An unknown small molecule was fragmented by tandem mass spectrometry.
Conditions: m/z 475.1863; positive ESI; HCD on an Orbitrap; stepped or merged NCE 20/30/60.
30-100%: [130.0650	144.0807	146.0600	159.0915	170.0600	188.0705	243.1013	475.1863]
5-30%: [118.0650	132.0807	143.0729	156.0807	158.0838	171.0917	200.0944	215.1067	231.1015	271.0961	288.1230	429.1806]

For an [M+H]+ ion, the uncharged species has mass 475.1863 - 1.0073 = 474.1790 Da.
Entry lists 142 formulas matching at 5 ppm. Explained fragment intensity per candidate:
C27H26N2O6 -0.1 ppm, 100%
C25H28F2N2O3S +0.3 ppm, 100%
C18H28FN6O6P -0.4 ppm, 100%
C17H24F2N8O6 +0.7 ppm, 100%
Result: C27H26N2O6 (-0.1 ppm, RDBE 16). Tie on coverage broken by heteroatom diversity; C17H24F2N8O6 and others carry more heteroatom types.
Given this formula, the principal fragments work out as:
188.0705 C11H10NO2+, loss of C16H17NO4
170.0600 C11H8NO+, loss of C16H19NO5
159.0915 C10H11N2+, loss of C17H16O6; tryptophan immonium
144.0807 C10H10N+, loss of C17H17NO6
130.0650 C9H8N+, loss of C18H19NO6; indolylmethyl (quinolinium)
The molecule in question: EiM07-17269 (C27H26N2O6), SMILES Cc1cc(OCC(=O)NC(Cc2c[nH]c3ccccc23)C(=O)O)c2c3c(c(=O)oc2c1)CCCC3.
Which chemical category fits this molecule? Organic acids and derivatives > Carboxylic acids and derivatives
